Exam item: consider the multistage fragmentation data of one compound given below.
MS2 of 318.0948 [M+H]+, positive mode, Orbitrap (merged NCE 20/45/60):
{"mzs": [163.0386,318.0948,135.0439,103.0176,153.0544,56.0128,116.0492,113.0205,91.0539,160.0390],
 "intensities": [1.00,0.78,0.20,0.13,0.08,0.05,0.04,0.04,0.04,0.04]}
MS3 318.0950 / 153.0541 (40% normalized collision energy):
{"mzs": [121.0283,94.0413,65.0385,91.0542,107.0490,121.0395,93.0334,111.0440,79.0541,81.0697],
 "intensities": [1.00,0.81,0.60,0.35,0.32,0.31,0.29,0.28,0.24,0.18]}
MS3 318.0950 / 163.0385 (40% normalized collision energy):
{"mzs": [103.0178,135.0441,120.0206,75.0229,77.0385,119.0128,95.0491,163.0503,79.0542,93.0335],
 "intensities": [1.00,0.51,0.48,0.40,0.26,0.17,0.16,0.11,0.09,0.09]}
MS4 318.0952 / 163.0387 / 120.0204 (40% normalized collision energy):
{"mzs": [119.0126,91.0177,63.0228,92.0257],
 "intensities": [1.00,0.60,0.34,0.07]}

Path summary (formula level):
C14H15F3NO4+, minus C5H8F3NO gives C9H7O3+, minus C2H3O gives C7H4O2+
1. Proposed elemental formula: C14H14F3NO4
2. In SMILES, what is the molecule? COC(=O)c1ccc(C(=O)N2CC(OCC(F)(F)F)C2)cc1
